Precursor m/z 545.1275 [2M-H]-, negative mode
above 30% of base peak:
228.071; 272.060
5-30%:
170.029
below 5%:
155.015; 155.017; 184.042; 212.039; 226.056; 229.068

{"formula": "C11H15NO5S", "fragments": "272.060 C11H14NO5S-, 228.071 C10H14NO3S-, 170.029 C7H8NO2S-", "smiles": "Cc1ccc(C(=O)O)cc1S(=O)(=O)NCC(C)O", "name": "3-[(2-hydroxypropyl)sulfamoyl]-4-methylbenzoic acid", "instrument": "Bruker timsTOF Pro 2", "collision_energy": "40 eV", "ccs": "218.0"}
